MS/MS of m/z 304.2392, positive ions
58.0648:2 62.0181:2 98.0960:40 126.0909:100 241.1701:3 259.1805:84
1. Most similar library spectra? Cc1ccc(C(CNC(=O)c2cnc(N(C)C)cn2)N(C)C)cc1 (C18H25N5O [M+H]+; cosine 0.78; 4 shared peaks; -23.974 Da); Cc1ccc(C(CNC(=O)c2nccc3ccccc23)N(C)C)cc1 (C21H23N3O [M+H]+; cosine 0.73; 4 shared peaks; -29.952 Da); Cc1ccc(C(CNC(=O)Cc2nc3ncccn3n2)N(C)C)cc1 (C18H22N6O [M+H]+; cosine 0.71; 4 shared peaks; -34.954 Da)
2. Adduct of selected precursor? [M+H]+
3. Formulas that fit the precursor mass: C15H30FN3O2 (-0.9 ppm), C16H34NO2P (-2.6 ppm), C18H29N3O (+2.8 ppm), C17H34ClNO (-3.2 ppm)
4. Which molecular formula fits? C18H29N3O
5. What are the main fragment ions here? 259.1805 C16H23N2O+, 126.0909 C7H12NO+, 98.0960 C6H12N+
6. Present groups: amide; tertiary amine; benzene ring; piperidine
7. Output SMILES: N(CC(c1ccc(C)cc1)N(C)C)C(=O)C1CCCN(C)C1
8. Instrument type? Orbitrap ID-X
9. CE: 30% (normalized)
